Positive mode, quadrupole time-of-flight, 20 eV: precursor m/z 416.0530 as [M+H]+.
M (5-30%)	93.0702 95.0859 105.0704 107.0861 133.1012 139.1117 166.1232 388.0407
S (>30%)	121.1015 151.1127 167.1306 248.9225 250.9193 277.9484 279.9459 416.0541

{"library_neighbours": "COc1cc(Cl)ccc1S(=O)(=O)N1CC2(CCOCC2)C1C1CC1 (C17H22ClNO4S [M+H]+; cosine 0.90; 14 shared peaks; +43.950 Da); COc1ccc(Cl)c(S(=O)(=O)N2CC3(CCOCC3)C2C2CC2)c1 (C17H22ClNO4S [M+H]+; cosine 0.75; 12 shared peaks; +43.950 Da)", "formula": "C17H22BrNO4S", "fragments": "277.9484 C8H9BrNO3S+; 248.9225 C7H6BrO3S+; 167.1306 C10H17NO+; 151.1127 C10H15O+; 139.1117 C9H15O+; 133.1012 C10H13+; 121.1015 C9H13+; 95.0859 C7H11+", "rdbe": "7", "groups": "methoxy, sulfonamide, benzene ring, aryl bromide", "smiles": "COc1ccc(Br)cc1S(=O)(=O)N1CC2(CCOCC2)C1C1CC1", "name": "2-(5-bromo-2-methoxybenzenesulfonyl)-1-cyclopropyl-7-oxa-2-azaspiro[3.5]nonane"}
